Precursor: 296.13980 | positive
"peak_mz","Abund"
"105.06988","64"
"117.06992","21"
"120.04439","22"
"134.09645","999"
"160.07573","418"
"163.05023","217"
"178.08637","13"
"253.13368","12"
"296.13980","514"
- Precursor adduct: [M+H]+
- So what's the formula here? C17H17N3O2
- Key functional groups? amide, urea, benzene ring
- Suggested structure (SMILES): NC(=O)c1ccc(NC(=O)N2CCc3ccccc3C2)cc1
- Instrument: Orbitrap ID-X
- Energy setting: NCE 20%
